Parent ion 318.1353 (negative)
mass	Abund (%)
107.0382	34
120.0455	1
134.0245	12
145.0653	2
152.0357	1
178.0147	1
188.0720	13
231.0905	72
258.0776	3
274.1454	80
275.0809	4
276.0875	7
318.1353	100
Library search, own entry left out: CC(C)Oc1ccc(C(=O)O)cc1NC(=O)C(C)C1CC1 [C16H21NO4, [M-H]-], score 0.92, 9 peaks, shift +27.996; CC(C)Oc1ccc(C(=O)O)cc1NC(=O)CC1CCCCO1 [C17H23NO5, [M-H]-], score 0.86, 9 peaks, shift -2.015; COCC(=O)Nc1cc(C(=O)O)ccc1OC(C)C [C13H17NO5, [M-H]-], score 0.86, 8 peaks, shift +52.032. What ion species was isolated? [M-H]-. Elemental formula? C17H21NO5. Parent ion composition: C17H20NO5-. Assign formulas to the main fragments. 274.1454 C16H20NO3-; 231.0905 C13H13NO3-; 188.0720 C11H10NO2-; 134.0245 C7H4NO2-; 107.0382 C6H5NO-. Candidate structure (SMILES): c1(NC(=O)C2CC3CCC2O3)cc(C(=O)O)ccc1OC(C)C. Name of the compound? 3-{7-oxabicyclo[2.2.1]heptane-2-amido}-4-(propan-2-yloxy)benzoic acid. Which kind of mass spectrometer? Bruker timsTOF Pro 2. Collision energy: stepped 20/40/60 eV. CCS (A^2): 181.3.
